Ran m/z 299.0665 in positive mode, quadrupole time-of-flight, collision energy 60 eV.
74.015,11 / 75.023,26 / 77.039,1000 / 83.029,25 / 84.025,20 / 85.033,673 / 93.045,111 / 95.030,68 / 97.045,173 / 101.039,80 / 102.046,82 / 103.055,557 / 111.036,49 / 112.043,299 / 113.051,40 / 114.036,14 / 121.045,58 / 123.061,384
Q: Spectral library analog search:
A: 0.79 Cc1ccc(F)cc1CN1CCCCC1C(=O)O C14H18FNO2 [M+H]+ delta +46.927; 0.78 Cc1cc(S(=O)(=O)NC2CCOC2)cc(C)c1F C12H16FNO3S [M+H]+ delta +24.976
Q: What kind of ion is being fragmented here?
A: [M+H]+
Q: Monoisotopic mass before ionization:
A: 298.0588
Q: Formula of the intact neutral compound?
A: C13H12F2N2O2S
Q: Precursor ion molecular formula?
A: C13H13F2N2O2S+
Q: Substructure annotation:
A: sulfonamide, benzene ring, pyridine, aryl fluoride
Q: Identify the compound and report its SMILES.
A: Cc1cc(S(=O)(=O)Nc2ccncc2F)cc(C)c1F
